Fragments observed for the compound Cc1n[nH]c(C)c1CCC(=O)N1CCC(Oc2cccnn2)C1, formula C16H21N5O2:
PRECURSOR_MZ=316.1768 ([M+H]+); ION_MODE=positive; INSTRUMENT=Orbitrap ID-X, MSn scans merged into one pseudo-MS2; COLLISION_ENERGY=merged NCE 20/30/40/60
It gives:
42.0338	11	C2H4N+
55.0178	66	C3H3O+
56.0494	3	C3H6N+
68.0494	9	C4H6N+
70.0650	83	C4H8N+
95.0603	3	C5H7N2+
97.0396	13	C4H5N2O+
97.0760	40	C5H9N2+
109.0760	55	C6H9N2+
121.0759	7	C7H9N2+
149.0709	5	C8H9N2O+
151.0867	100	C8H11N2O+
166.0977	4	C8H12N3O+
220.1446	35	C12H18N3O+
316.1772	43	C16H22N5O2+
